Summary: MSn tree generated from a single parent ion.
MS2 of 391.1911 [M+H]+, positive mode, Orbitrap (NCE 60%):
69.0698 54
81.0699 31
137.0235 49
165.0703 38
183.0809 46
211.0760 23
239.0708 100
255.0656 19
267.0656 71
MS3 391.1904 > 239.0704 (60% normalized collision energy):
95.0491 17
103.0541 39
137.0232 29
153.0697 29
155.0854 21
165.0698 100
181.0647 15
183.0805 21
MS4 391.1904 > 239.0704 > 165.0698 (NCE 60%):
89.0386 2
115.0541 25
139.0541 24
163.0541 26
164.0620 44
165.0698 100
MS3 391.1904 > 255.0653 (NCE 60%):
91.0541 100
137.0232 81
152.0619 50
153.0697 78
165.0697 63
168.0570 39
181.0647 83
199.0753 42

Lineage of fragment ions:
C25H27O4+ -(C10H16O)-> C15H11O3+
C25H27O4+ -(C10H16)-> C15H11O4+
Question: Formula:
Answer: C25H26O4
Question: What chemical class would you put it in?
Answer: Phenylpropanoids and polyketides > Isoflavonoids > Isoflav-2-enes
Question: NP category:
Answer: Shikimates and Phenylpropanoids > Isoflavonoids
Question: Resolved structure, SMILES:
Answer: CC(C)=CCCC(C)=CCc1cc(-c2coc3cc(O)ccc3c2=O)ccc1O
Question: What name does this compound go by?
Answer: Corylifol A
Question: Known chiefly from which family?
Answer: Fabaceae
